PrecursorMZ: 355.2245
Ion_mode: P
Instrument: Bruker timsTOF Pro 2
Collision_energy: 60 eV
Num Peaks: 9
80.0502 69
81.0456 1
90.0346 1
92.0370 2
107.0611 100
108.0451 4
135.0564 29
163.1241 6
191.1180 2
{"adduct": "[M+H]+", "formula": "C19H26N6O", "rdbe": "10", "groups": "amide, aniline nitrogen, piperazine, pyrazole", "smiles": "CC(C)Cn1ncc(C(=O)N2CCN(c3cccnn3)CC2)c1C1CC1"}
